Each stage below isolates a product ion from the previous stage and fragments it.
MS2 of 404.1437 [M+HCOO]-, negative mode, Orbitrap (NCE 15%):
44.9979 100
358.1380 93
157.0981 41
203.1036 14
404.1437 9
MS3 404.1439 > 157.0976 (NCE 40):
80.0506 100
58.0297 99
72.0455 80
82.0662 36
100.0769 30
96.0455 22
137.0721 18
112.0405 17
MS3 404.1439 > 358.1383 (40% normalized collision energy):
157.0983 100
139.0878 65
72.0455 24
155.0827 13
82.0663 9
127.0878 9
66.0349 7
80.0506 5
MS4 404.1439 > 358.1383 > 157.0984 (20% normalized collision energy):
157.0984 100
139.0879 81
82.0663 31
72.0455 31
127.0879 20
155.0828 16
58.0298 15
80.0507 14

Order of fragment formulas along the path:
C17H21F3N3O5- -(C10H8F3NO3)-> C7H13N2O2-
C17H21F3N3O5- -(CH2O2)-> C16H19F3N3O3- -(C9H6F3NO)-> C7H13N2O2-
{"formula": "C16H20F3N3O3", "smiles": "N(C)C(=O)CC1CN(C(=O)NCc2cccc(C(F)(F)F)c2)CC1O"}
